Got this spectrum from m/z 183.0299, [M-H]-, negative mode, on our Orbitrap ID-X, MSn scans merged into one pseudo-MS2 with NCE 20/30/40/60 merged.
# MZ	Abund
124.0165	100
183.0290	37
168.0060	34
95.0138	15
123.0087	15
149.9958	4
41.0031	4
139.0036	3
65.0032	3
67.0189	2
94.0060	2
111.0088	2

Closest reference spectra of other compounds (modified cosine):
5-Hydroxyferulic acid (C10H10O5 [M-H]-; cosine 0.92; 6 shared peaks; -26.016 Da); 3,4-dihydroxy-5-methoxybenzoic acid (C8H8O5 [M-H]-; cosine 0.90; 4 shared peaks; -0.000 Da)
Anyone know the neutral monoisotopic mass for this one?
184.0372
What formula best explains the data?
C8H8O5
Q: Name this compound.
2,3-Dihydroxy-4-methoxybenzoic acid
Give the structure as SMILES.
c1(C(=O)O)ccc(OC)c(O)c1O
